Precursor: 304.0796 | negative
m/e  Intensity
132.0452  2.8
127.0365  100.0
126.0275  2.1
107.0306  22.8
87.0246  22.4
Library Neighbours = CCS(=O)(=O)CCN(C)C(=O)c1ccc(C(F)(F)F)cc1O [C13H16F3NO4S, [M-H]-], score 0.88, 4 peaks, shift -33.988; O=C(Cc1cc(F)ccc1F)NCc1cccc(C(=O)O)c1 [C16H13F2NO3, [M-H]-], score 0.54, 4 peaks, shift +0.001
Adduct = [M-H]-
Formula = C16H13F2NO3
Precursor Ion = C16H12F2NO3-
Fragments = 127.0365 C7H5F2-; 107.0306 C7H4F-; 87.0246 C7H3-
Smiles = c1(CNC(=O)Cc2ccc(F)c(F)c2)cccc(C(=O)O)c1
Name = 3-{[2-(3,4-difluorophenyl)acetamido]methyl}benzoic acid
Instrument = Bruker timsTOF Pro 2
Collision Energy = 40 eV
Ccs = 169.1
